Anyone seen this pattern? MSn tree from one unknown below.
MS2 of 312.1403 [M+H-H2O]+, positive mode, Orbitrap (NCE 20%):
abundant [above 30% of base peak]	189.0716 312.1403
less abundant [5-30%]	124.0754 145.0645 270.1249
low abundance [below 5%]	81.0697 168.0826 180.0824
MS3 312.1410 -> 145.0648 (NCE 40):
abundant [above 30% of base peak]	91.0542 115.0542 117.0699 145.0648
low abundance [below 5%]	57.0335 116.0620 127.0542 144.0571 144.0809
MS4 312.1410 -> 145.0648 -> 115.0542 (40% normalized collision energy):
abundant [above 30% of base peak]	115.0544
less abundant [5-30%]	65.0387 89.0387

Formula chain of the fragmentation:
C17H19BNO4+ -(C7H10BNO3)-> C10H9O+ -(CH2O)-> C9H7+
{"formula": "C17H20BNO5", "smiles": "O=C(NC(Cc1coc2ccccc12)B(O)O)C1CC2CCC1O2"}
